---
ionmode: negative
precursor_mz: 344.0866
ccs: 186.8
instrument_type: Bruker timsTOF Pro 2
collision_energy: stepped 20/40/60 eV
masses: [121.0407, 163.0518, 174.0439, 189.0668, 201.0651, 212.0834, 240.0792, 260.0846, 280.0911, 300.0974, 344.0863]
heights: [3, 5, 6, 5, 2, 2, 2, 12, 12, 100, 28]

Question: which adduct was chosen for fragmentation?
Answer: [M-H]-
Question: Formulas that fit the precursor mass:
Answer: C14H14F3N3O4 (+0.7 ppm), C21H16NO2P (+5.8 ppm), C9H21ClFN7S2 (-9.8 ppm); 85 CHNOPSFCl formulas within 10 ppm
Question: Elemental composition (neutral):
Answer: C14H14F3N3O4
Question: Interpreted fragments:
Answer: 300.0974 C13H13F3N3O2-; 260.0846 C13H11FN3O2-; 189.0668 C10H9N2O2-; 174.0439 C9H6N2O2-; 163.0518 C8H7N2O2-
Question: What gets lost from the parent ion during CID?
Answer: CO2 (carbon dioxide) to 300.0974
Question: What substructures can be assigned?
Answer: carboxylic acid; amide; lactam; pyridine; trifluoromethyl
Question: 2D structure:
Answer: O=C(O)c1ccc(C(=O)NC2CCCN(CC(F)(F)F)C2=O)nc1
